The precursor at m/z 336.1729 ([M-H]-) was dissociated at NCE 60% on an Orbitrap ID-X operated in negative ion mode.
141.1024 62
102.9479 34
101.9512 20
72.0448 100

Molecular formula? C17H24FN3O3. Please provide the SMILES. CCOc1ccc(CNC(=O)N2CCCC(C(=O)NC)C2)cc1F.
